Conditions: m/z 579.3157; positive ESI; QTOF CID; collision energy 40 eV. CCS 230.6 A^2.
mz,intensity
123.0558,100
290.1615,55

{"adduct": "[2M+H]+", "neutral_mass": "289.1539", "formula": "C14H19N5O2", "precursor_ion": "C28H39N10O4+", "fragments": "290.1615 C14H20N5O2+; 123.0558 C6H7N2O+", "groups": "amide, pyrazole", "smiles": "Cc1c(C(=O)NC2CCCC2Oc2cn[nH]c2)cnn1C"}
